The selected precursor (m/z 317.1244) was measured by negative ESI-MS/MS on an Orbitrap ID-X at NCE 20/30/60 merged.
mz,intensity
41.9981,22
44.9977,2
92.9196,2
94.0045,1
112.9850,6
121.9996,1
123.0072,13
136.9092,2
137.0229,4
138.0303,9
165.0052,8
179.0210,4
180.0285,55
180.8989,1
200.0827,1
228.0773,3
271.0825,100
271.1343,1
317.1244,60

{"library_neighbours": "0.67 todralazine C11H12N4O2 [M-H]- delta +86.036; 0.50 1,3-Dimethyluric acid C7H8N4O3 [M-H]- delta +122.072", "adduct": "[M-H]-", "formula": "C15H18N4O4", "precursor_ion": "C15H17N4O4-", "smiles": "CCOC(=O)N(C)c1c(N)n(Cc2ccccc2)c(=O)[nH]c1=O"}
